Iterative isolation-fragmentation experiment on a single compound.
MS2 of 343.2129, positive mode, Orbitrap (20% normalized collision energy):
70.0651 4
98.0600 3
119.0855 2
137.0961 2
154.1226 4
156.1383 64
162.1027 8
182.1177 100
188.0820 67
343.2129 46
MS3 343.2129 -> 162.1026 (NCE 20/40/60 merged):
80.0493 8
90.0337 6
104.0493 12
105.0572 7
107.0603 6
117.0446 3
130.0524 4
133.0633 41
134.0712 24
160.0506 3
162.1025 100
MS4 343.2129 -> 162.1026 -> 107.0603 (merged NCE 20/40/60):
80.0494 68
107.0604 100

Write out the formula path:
C19H27N4O2+ -(C10H15NO2)-> C9H12N3+ -(C3H5N)-> C6H7N2+
ADDUCT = [M+H]+
FORMULA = C19H26N4O2
SMILES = CCn1ncc2ccc(NC(=O)N3CCCC3C3CCOCC3)cc21
